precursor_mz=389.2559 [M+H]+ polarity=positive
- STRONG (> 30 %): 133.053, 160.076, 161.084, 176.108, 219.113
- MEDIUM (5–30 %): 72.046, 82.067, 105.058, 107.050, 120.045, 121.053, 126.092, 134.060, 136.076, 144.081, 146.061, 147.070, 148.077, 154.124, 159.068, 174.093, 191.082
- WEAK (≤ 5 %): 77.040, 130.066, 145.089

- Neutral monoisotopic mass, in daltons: 388.2474
- Molecular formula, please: C21H32N4O3
- Functional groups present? amide, methoxy, aniline nitrogen, urea, benzene ring, piperidine, pyrrolidine
- What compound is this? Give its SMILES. COc1ccccc1N1CCC(NC(=O)N2CCC(CC(=O)N(C)C)CC2)C1
- Which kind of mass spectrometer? Bruker timsTOF Pro 2
- CE: 60 eV
- CCS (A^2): 196.2
